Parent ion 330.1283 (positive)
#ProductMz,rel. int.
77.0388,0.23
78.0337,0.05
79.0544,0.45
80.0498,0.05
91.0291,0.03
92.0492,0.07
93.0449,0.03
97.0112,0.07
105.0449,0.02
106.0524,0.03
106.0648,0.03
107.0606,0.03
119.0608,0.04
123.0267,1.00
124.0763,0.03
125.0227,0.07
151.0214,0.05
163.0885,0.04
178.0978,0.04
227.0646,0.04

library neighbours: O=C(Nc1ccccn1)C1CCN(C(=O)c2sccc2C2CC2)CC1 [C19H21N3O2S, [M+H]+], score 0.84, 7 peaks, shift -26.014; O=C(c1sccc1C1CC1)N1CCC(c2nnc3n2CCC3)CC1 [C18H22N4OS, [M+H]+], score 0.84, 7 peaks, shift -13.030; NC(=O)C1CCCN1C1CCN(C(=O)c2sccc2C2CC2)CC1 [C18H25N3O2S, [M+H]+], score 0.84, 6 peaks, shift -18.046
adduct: [M+H]+
formula: C17H19N3O2S
fragments: 123.0267 C7H7S+; 97.0112 C5H5S+; 80.0498 C5H6N+
groups: amide, pyridine, morpholine, thiophene
smiles: O=C(Nc1ccc(N2CCOCC2)cn1)c1sccc1C1CC1
name: 3-cyclopropyl-N-[5-(morpholin-4-yl)pyridin-2-yl]thiophene-2-carboxamide
instrument: Bruker timsTOF Pro 2
collision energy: 60 eV
ccs: 180.8
